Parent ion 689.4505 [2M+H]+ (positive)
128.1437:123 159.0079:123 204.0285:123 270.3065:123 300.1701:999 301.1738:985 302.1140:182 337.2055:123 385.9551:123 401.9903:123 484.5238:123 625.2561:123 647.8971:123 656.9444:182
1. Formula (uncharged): C19H28N4O2
2. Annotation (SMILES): CCNC(=O)N1CCC(NC(=O)N2Cc3ccccc3C(C)(C)C2)C1
3. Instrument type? Bruker timsTOF Pro 2
4. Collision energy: 60 eV
5. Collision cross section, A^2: 253.0
